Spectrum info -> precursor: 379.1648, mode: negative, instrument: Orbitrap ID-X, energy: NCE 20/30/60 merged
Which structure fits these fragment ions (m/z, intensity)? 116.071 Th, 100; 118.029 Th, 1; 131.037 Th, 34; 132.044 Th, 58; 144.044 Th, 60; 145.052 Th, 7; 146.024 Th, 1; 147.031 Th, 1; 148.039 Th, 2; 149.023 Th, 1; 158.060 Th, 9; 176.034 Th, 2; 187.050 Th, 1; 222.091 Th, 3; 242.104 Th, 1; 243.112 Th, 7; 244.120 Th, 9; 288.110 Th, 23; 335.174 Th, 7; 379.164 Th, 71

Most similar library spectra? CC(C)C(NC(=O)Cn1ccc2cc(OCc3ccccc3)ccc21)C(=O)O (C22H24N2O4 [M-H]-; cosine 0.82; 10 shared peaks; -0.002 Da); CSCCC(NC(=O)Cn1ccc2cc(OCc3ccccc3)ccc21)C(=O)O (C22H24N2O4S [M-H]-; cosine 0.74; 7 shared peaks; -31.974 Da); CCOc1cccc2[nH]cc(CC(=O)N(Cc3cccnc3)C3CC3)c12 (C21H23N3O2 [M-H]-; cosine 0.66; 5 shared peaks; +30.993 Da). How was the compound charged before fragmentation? [M-H]-. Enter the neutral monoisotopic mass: 380.1736. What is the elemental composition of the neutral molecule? C22H24N2O4. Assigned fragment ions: 144.044 C9H6NO-; 132.044 C8H6NO-; 116.071 C5H10NO2-. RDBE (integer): 12. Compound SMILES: CC(C)C(NC(=O)Cn1ccc2ccc(OCc3ccccc3)cc21)C(=O)O.
